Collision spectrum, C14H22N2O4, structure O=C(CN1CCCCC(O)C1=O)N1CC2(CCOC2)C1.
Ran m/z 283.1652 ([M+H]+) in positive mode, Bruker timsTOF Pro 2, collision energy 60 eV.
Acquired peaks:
peak_list:
  114.092: 1.000  # C6H12NO+
  70.066: 0.856  # C4H8N+
  85.065: 0.788  # C5H9O+
  96.080: 0.397  # C6H10N+
  67.055: 0.318  # C5H7+
  77.038: 0.120  # C6H5+
  86.097: 0.099  # C5H12N+
  79.030: 0.091  # C4H3N2+
  79.055: 0.056  # C6H7+
  84.080: 0.054  # C5H10N+
  94.065: 0.037  # C6H8N+
  107.060: 0.034  # C6H7N2+
  170.082: 0.032  # C8H12NO3+
  142.088: 0.030  # C7H12NO2+
  92.050: 0.028  # C6H6N+
